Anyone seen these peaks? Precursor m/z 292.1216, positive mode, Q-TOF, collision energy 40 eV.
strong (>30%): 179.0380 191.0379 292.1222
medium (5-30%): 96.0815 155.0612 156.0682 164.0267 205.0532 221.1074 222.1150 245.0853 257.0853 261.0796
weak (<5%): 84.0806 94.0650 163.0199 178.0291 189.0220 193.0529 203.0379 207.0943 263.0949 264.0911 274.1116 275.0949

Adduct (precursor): [M+H]+
What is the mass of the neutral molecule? 291.1138
Give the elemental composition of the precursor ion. C15H19ClN3O+
Write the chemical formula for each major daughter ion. 261.0796 C14H14ClN2O+, 205.0532 C11H10ClN2+, 191.0379 C10H8ClN2+, 179.0380 C9H8ClN2+, 164.0267 C9H7ClN+
Candidate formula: C15H18ClN3O
Proposed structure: NCC1(O)CCN(c2ccnc3c(Cl)cccc23)CC1
